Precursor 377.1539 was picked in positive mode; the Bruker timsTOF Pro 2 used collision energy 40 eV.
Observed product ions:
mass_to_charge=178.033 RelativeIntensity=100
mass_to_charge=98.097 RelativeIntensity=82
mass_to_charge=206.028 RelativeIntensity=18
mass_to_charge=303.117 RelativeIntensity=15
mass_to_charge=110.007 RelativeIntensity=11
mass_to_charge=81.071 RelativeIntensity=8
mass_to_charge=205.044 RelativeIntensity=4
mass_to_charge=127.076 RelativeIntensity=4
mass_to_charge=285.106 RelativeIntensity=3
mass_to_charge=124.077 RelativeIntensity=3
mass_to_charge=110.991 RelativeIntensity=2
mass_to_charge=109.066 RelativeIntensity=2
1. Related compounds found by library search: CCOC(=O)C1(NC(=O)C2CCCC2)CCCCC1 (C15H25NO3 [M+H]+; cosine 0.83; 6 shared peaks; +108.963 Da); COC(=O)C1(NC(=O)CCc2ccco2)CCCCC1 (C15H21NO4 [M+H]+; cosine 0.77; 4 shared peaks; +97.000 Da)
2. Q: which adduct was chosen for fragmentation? [M+H]+
3. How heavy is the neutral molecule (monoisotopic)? 376.1457
4. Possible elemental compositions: C13H30Cl2N4O2S (-0.1 ppm), C19H24N2O4S (+2.5 ppm), C15H28F3O3PS (+4.6 ppm), C19H24F4OS (-4.7 ppm); 107 CHNOPSFCl formulas within 10 ppm
5. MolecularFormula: C19H24N2O4S
6. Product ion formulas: 303.117 C16H19N2O2S+; 206.028 C10H8NO2S+; 178.033 C9H8NOS+; 98.097 C6H12N+; 81.071 C6H9+
7. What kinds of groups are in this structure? ester, amide, thiophene
8. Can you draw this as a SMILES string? CCOC(=O)C1(NC(=O)Cc2nc(-c3cccs3)oc2C)CCCCC1
